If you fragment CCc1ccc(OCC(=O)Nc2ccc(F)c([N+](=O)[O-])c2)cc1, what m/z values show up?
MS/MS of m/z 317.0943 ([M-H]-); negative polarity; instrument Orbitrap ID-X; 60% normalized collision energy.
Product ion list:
    45.9930|15
    106.0420|34
    117.0216|2
    121.0654|100
    136.0199|3
    152.0148|2
    156.0097|5
    228.0823|3
